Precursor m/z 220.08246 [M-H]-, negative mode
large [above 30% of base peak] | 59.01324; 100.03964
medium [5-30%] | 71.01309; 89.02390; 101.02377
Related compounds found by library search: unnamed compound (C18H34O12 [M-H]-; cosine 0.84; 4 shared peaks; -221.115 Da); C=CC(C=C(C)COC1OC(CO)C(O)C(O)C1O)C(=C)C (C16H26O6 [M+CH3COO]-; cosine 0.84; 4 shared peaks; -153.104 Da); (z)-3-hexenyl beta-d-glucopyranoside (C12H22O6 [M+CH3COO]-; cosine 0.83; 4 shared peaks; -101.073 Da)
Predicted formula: C8H15NO6
Which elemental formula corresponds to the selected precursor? C8H14NO6-
Unsaturation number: 2
Chemical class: Organic oxygen compounds / Organooxygen compounds
npclassifier: Carbohydrates > Aminosugars and aminoglycosides
In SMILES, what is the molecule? CC(=O)NC(C=O)C(O)C(O)C(O)CO
Source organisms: Phaseolus vulgaris, Homo sapiens
Which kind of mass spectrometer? Orbitrap ID-X
Energy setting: NCE 20
